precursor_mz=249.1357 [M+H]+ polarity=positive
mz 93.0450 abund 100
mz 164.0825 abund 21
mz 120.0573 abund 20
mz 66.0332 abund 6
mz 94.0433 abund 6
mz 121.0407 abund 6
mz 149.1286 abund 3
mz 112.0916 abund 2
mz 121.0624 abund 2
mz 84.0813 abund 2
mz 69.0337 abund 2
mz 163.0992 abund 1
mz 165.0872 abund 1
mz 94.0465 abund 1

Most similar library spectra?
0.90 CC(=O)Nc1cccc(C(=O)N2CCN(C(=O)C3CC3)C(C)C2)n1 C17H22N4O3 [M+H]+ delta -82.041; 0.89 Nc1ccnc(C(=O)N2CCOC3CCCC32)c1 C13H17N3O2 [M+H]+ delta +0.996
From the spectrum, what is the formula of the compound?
C12H16N4O2
Structural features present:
amide, lactam, pyridine, piperazine
Compound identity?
4-(6-aminopyridine-2-carbonyl)-3-ethylpiperazin-2-one
Identify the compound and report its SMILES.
CCC1C(=O)NCCN1C(=O)c1cccc(N)n1
MS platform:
Bruker timsTOF Pro 2
CE:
40 eV
Collision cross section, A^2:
157.6
